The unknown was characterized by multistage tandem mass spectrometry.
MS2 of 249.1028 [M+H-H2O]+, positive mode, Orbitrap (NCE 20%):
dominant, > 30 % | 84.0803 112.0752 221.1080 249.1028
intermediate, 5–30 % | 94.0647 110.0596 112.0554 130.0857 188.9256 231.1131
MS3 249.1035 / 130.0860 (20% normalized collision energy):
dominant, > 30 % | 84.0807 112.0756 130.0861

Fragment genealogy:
C13H14FN2O2+, minus C7H2FN gives C6H12NO2+
- Molecular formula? C13H15FN2O3
- Canonical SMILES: O=C(O)C1CCCN(C(=O)Nc2ccccc2F)C1
